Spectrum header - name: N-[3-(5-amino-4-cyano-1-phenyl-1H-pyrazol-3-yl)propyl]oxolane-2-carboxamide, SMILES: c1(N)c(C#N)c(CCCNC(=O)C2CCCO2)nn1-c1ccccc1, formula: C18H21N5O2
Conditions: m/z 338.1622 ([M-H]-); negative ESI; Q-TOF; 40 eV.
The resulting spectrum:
large [30-100%]: [90.0107 [C4N3-] / 338.1629 [C18H20N5O2-]]
medium [5-30%]: [117.0460 / 196.0752]
small [0-5%]: [64.0078 / 65.0159 / 84.0460 [C4H6NO-] / 114.0560 [C5H8NO2-] / 118.0416 [C6H4N3-] / 119.0499 / 209.0836 [C12H9N4-] / 240.1235 [C13H14N5-] / 262.1300 [C12H16N5O2-]]
Ion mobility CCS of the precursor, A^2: 177.2
